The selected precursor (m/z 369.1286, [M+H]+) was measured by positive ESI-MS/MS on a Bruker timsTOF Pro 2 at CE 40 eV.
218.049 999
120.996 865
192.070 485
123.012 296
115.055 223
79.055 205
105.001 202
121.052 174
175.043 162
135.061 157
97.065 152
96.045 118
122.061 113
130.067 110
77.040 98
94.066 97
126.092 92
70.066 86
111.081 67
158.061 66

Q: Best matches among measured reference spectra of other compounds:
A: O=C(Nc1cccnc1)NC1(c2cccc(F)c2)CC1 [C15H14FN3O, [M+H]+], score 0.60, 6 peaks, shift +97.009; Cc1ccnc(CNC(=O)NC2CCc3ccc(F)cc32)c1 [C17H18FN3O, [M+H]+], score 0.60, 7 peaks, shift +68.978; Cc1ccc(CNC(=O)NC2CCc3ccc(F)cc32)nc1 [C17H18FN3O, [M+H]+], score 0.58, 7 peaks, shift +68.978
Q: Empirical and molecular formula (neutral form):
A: C17H21FN2O4S
Q: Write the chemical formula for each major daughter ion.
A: 218.049 C8H12NO4S+, 192.070 C7H14NO3S+, 123.012 C3H7O3S+, 120.996 C3H5O3S+, 105.001 C3H5O2S+
Q: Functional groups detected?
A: sulfone, methoxy, urea, benzene ring, pyrrolidine
Q: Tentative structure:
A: COC1CS(=O)(=O)C2CN(C(=O)NC3CC3(F)c3ccccc3)CC12
